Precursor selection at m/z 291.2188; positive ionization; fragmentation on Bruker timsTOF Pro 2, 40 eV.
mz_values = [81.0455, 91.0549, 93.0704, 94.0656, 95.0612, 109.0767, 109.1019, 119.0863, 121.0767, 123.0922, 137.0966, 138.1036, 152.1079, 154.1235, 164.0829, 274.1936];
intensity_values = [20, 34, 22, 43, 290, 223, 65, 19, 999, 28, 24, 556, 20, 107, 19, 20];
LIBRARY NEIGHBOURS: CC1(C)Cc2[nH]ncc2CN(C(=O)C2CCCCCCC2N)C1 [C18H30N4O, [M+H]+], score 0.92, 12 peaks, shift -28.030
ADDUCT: [M+H]+
CANDIDATE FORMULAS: C13H27FN4O2 (-1.0 ppm), C16H26N4O (+3.0 ppm), C15H31ClN2O (-3.3 ppm), C16H34S2 (+4.6 ppm); 8 CHNOPSFCl formulas within 10 ppm
FORMULA: C16H26N4O
PRECURSOR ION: C16H27N4O+
FRAGMENTS: 154.1235 C9H16NO+, 138.1036 C7H12N3+, 121.0767 C7H9N2+, 109.0767 C6H9N2+, 95.0612 C5H7N2+
SMILES: NC1CCCCCCC1C(=O)N1CCCc2n[nH]cc2C1
